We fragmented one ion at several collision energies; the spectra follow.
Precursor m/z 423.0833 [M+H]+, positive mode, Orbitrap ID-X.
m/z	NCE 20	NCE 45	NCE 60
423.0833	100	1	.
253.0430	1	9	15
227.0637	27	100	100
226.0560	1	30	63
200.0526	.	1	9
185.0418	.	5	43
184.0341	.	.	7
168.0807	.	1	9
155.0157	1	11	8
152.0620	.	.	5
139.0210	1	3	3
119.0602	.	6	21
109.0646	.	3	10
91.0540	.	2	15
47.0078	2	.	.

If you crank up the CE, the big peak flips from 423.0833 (C22H19N2O3S2+) to 227.0637 (C13H11N2S+).
fragments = 253.0430 C14H9N2OS+, 227.0637 C13H11N2S+, 155.0157 C7H7O2S+, 91.0540 C7H7+
formula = C22H18N2O3S2
smiles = Cc1ccc(S(=O)(=O)CC(=O)Nc2nc(-c3ccc4ccccc4c3)cs2)cc1
